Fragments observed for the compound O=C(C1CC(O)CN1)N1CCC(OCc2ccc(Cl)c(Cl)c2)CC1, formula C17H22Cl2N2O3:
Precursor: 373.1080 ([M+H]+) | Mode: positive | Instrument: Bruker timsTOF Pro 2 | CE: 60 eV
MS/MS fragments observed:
158.977|1000 C7H5Cl2+
86.061|721 C4H8NO+
68.050|153 C4H6N+
84.081|93 C5H10N+
123.000|61 C7H4Cl+
CCS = 177.1
